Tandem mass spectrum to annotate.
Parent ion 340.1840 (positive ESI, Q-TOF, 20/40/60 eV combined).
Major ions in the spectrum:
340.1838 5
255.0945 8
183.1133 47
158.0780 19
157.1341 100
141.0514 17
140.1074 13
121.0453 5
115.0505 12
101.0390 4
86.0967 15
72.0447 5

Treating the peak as [M+H]+ leaves a neutral of 340.1840 - 1.0073 = 339.1767 Da.
Considering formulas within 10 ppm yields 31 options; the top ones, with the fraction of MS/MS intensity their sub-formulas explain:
C14H24F3N3O3 -0.7 ppm, 86%
C17H23F2N3O2 +2.6 ppm, 100%
C14H27F2N3O2S -7.3 ppm, 86%
Of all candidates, C17H23F2N3O2 explains the product ions best (+2.6 ppm, RDBE 7).
So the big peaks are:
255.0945 C12H13F2N2O2+, loss of C5H11N
183.1133 C9H15N2O2+, loss of C8H9F2N
158.0780 C8H10F2N+, loss of C9H14N2O2
157.1341 C8H17N2O+, loss of C9H7F2NO
141.0514 C8H7F2+, loss of C9H17N3O2
140.1074 C8H14NO+, loss of C9H10F2N2O
121.0453 C8H6F+, loss of C9H18FN3O2
115.0505 C4H7N2O2+, loss of C13H17F2N
86.0967 C5H12N+, loss of C12H12F2N2O2
Rough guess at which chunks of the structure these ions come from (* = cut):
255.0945 *C(=O)CCNC(=O)NCCc1cc(F)cc(F)c1
183.1133 *C(=O)NCCC(=O)NC1CCCC1
158.0780 *NCCc1cc(F)cc(F)c1
157.1341 *NCCC(=O)NC1CCCC1
The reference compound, O=C(CCNC(=O)NCCc1cc(F)cc(F)c1)NC1CCCC1, has the formula C17H23F2N3O2.
